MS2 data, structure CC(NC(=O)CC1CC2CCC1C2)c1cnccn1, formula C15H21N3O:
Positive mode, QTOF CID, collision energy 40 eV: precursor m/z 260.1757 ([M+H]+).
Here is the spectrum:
strong (>30%): 67.0544 107.0608 109.1016
medium (5-30%): 81.0702 95.0861 124.0876
weak (<5%): 79.0290 80.0498 81.0449 83.0608
Collision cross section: 165.2
